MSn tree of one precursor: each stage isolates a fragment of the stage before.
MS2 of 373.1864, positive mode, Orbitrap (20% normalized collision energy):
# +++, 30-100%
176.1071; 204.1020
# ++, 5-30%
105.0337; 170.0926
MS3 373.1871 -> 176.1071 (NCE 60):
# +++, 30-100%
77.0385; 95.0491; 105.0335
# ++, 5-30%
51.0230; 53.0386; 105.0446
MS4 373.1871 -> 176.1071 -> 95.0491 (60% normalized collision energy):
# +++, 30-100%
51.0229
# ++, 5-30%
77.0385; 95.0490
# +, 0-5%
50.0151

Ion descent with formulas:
C19H25N4O4+ -(C8H11N3O3)-> C11H14NO+ -(C5H7N)-> C6H7O+
{"adduct": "[M+H]+", "formula": "C19H24N4O4", "smiles": "CC(C)C(NC(=O)c1ccccc1)C(=O)NCc1cc(=O)n(C)c(=O)n1C"}
